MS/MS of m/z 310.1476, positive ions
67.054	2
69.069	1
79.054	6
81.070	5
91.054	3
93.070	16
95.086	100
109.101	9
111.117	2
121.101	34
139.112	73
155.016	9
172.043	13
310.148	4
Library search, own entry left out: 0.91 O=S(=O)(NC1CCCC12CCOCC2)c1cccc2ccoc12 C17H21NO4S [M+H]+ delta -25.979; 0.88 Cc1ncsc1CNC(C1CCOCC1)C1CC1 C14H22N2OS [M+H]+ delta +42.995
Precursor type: [M+H]+
Anyone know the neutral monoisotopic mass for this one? 309.1399
Write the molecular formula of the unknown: C16H23NO3S
Write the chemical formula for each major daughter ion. 172.043 C7H10NO2S+, 139.112 C9H15O+, 121.101 C9H13+, 95.086 C7H11+, 93.070 C7H9+
Report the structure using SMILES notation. Cc1cccc(S(=O)(=O)NC2CCCC23CCOCC3)c1
MS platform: Bruker timsTOF Pro 2
Energy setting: 20 eV
Collision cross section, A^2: 167.2
